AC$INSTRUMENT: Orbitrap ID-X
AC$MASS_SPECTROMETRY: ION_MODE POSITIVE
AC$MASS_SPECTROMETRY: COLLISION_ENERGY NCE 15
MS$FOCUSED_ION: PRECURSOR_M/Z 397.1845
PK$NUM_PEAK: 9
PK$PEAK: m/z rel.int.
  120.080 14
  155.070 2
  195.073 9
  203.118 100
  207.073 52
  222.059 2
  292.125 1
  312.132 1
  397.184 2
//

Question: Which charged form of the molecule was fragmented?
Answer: [M+H]+
Question: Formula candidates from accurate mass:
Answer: C19H23F3N4O2 (-0.2 ppm), C22H22F2N4O (+2.7 ppm), C14H26F2N6O3S (+4.3 ppm); 51 CHNOPSFCl formulas within 5 ppm
Question: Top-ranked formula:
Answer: C22H22F2N4O
Question: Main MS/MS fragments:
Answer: 207.073 C11H9F2N2+, 203.118 C12H15N2O+, 195.073 C10H9F2N2+, 120.080 C8H10N+
Question: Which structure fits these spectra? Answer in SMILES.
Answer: Cn1cc(CNc2cccc(CN3CCCC3=O)c2)c(-c2cc(F)ccc2F)n1
